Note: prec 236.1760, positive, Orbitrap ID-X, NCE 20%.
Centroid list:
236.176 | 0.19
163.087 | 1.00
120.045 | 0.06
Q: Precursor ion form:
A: [M+H]+
Q: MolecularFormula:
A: C13H21N3O
Q: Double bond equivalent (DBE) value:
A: 5
Q: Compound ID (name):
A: Procainamide
Q: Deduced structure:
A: CCN(CC)CCNC(=O)c1ccc(N)cc1
